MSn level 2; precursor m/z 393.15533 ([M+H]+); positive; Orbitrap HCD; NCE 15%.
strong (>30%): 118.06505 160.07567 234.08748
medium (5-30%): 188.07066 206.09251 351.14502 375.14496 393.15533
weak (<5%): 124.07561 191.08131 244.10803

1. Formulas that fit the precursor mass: C21H20N4O4 (-1.0 ppm), C11H24ClF3N8S (-1.2 ppm), C12H22FN8O4P (-1.3 ppm), C18H21FN4O5 (-3.9 ppm), C17H29Cl2F3O2 (-4.1 ppm); 66 CHNOPSFCl formulas within 5 ppm
2. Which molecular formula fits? C21H20N4O4
3. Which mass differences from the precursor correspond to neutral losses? C2H2O (ketene) to 351.14502
4. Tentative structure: COc1ccccc1NC(=O)Cc1noc(C2Cc3ccccc3N2C(C)=O)n1
